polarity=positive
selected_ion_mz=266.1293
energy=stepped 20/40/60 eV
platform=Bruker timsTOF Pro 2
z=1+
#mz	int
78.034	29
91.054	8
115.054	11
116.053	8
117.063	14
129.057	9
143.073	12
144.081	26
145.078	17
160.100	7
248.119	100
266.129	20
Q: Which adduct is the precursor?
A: [M+H]+
Q: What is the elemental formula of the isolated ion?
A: C16H16N3O+
Q: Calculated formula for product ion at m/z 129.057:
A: C9H7N+
Q: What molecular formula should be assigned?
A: C16H15N3O
Q: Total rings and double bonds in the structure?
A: 11
Q: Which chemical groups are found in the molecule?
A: amide, benzene ring, pyridine, indole
Q: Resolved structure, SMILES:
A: CCn1ccc2cc(NC(=O)c3ccccn3)ccc21
Q: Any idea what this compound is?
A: N-(1-ethyl-1H-indol-5-yl)pyridine-2-carboxamide
